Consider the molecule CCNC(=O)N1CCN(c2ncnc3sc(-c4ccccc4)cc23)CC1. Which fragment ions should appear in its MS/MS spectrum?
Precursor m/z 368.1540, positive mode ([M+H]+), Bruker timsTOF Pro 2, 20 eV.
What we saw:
intense (>30%): 368.1546 [C19H22N5OS+] 297.1174 [C16H17N4S+]
moderate (5-30%): 323.0970 [C17H15N4OS+] 254.0758 [C14H12N3S+]
Collision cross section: 192.1
